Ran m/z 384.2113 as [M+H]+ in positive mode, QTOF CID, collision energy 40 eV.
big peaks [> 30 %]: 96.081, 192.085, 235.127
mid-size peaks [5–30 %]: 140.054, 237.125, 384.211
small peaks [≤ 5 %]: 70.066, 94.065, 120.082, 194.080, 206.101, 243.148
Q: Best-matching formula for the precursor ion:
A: C22H30N3OS+
Q: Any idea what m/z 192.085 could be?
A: C11H14NS+
Q: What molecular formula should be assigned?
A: C22H29N3OS
Q: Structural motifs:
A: amide; tertiary amine; benzene ring; piperidine; thiazole
Q: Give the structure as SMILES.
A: Cc1cccc(C)c1NC(=O)CN1CCC(c2nc3c(s2)CCCC3)CC1
